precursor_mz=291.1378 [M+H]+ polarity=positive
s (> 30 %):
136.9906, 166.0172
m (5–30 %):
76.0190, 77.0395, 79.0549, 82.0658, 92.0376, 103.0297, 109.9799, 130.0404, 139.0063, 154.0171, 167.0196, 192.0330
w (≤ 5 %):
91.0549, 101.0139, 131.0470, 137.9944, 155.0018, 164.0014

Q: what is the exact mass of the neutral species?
290.1298
Candidate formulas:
C15H19ClN4 (+2.4 ppm), C14H24Cl2N2 (-3.9 ppm), C13H23O5P (+7.6 ppm), C14H20F2O4 (-8.4 ppm); 28 CHNOPSFCl formulas within 10 ppm
What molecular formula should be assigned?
C15H19ClN4
Annotation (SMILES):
N#Cc1cnc(N2CCCC(C3CCNC3)C2)c(Cl)c1
MS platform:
Bruker timsTOF Pro 2
Which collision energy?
60 eV
CCS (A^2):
170.6
